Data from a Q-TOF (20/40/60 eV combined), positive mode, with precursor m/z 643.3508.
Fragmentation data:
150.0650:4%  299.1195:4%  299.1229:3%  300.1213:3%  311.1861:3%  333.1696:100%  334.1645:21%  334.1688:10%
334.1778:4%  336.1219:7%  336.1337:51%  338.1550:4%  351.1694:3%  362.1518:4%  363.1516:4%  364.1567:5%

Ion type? [2M+Na]+. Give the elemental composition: C18H22N4O. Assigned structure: CN(CC(=O)NC1CCCCc2ccccc21)c1cnccn1.
